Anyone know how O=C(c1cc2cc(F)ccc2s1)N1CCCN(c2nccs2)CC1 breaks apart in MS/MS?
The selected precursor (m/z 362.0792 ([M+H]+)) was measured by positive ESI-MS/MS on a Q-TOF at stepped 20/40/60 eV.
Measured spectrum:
- 178.997 100 (C9H4FOS+)
- 362.080 74 (C17H17FN3OS2+)
- 151.002 21 (C8H4FS+)
- 107.030 14
- 236.055 2 (C12H11FNOS+)
